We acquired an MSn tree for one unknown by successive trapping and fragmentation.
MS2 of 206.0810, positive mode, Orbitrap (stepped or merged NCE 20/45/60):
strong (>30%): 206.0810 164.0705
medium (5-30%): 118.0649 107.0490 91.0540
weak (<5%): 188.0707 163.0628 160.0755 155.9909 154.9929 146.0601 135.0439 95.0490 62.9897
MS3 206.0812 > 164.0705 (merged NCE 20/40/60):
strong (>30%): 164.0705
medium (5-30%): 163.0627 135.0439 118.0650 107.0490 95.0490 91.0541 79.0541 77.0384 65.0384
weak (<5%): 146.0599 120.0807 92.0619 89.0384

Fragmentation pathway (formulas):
C11H12NO3+ -(C2H2O)-> C9H10NO2+
{"adduct": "[M+H]+", "formula": "C11H11NO3", "smiles": "CN1C(=O)CCc2cc(C(=O)O)ccc21"}
